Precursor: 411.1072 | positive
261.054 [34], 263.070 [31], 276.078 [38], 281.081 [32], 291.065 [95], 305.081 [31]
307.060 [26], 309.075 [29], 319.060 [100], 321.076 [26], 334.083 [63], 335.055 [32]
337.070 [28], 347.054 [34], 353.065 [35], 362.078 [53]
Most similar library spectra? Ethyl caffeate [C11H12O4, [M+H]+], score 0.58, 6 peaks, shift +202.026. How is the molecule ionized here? [M+H]+. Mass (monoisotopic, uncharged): 410.1002. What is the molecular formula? C22H18O8. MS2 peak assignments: 362.078 C21H14O6+, 334.083 C20H14O5+, 319.060 C19H11O5+, 291.065 C18H11O4+, 276.078 C18H12O3+. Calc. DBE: 14. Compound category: Lignans, neolignans and related compounds / Arylnaphthalene lignans. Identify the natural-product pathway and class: Shikimates and Phenylpropanoids / Lignans / Arylnaphthalene and aryltetralin lignans. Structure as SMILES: COc1cc(-c2c3c(c(O)c4cc5c(cc24)OCO5)COC3=O)cc(OC)c1OC. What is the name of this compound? Dehydropodophyllotoxin. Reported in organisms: Hernandia ovigera, Hernandia guianensis, among others. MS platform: Orbitrap ID-X. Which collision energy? 60% (normalized).
